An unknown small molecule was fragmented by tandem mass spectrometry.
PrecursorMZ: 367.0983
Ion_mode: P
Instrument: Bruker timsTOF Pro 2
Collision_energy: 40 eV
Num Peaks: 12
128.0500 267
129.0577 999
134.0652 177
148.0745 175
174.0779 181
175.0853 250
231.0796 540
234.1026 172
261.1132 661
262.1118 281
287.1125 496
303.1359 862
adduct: [M+H]+
formula: C17H14N6O2S
smiles: Cn1cc(-c2ccnc(NS(=O)(=O)c3cccc4cnccc34)n2)cn1
